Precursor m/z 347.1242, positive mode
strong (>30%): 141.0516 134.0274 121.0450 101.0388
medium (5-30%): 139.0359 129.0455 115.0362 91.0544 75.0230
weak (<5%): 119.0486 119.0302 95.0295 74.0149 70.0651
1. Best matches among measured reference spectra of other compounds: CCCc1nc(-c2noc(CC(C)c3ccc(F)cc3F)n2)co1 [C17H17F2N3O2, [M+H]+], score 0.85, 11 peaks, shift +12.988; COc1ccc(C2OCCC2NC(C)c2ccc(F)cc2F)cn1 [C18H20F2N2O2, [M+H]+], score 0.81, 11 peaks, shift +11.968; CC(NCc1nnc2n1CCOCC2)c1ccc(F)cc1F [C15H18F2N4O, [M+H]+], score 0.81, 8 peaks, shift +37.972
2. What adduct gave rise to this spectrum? [M+H]+
3. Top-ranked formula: C15H20F2N2O3S
4. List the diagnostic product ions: 91.0544 = benzyl/tropylium
5. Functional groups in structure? amide; sulfonamide; benzene ring; aryl fluoride
6. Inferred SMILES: CC(c1ccc(F)c(F)c1)N(C)C(=O)CCN1CCCS1(=O)=O
7. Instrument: Bruker timsTOF Pro 2
8. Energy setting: 60 eV
9. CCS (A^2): 174.6
